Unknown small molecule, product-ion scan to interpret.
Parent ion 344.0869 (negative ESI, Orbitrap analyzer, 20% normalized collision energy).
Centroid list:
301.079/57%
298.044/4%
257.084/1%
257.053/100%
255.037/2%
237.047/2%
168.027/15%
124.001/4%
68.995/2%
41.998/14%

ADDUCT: [M-H]-
FORMULA: C14H14F3N3O4
SMILES: CCOC(=O)NC1(C(F)(F)F)NC(=O)N(c2ccc(C)cc2)C1=O
NAME: ethyl N-[1-(4-methylphenyl)-2,5-dioxo-4-(trifluoromethyl)imidazolidin-4-yl]carbamate
